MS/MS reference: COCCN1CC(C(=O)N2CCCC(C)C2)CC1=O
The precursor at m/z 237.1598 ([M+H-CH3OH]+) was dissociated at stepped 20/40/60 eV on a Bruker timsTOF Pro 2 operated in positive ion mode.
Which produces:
237.160 999
110.060 568
82.065 198
208.133 55
112.113 47
194.119 26
154.123 25
Ion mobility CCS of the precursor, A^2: 154.6
